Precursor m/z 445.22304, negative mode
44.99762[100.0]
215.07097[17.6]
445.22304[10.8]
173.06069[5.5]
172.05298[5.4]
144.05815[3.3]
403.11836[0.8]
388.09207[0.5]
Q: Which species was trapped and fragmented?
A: [M+HCOO]-
Q: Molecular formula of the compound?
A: C24H32O5
Q: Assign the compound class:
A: Steroids and steroid derivatives
Q: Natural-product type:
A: Terpenoids / Steroids
Q: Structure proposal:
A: CC12CCC(O)CC1CCC1C2CCC2(C)C(c3ccc(=O)oc3)C(O)C3OC132
Q: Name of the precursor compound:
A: Desacetylcinobufagin
Q: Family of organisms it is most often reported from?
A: Bufonidae
Q: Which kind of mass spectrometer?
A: Orbitrap ID-X, MSn scans merged into one pseudo-MS2
Q: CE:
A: stepped or merged NCE 15/20/40/60
